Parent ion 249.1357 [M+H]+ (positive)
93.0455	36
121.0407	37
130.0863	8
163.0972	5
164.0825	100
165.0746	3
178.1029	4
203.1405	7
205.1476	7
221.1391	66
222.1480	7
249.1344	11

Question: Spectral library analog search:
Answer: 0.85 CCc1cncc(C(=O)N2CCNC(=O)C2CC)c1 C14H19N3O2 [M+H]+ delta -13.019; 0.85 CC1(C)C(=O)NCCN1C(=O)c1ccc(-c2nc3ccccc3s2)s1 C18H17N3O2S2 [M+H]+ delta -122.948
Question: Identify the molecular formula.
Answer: C12H16N4O2
Question: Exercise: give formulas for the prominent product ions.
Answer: 221.1391 C11H17N4O+, 164.0825 C8H10N3O+, 163.0972 C8H11N4+, 121.0407 C6H5N2O+, 93.0455 C5H5N2+
Question: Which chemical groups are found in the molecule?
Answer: amide; lactam; pyridine; piperazine
Question: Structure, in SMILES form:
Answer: n1c(N)cccc1C(=O)N1CCNC(=O)C1CC
Question: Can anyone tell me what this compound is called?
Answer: 4-(6-aminopyridine-2-carbonyl)-3-ethylpiperazin-2-one
Question: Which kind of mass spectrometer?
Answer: Bruker timsTOF Pro 2
Question: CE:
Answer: 20 eV
Question: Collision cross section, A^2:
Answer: 157.6
